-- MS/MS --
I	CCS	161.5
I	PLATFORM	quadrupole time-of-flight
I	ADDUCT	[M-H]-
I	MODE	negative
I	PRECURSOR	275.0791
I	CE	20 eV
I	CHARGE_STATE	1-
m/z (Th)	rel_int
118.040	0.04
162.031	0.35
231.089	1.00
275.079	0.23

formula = C12H12N4O4
neutral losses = CO2 (carbon dioxide) to 231.089
smiles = O=C(O)C1COCCN1C(=O)c1ccc2[nH]nnc2c1
name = 4-(1H-1,2,3-benzotriazole-5-carbonyl)morpholine-3-carboxylic acid
